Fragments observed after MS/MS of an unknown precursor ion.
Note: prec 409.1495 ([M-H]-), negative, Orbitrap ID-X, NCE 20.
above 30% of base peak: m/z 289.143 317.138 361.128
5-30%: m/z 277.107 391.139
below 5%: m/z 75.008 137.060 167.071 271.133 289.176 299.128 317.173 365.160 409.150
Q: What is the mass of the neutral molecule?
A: 410.1577
Q: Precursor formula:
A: C20H25O9-
Q: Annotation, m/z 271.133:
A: C17H19O3-
Q: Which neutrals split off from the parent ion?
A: H2O (water) to 391.139
Q: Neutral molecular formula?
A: C20H26O9
Q: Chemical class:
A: Prenol lipids
Q: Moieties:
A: lactone; ketone; alcohol
Q: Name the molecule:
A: 13,21-dihydroeurycomanone
Q: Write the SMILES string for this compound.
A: CC1=CC(=O)C(O)C2(C)C1CC1OC(=O)C(O)C3(O)C(C)C(O)C4(O)OCC13C42
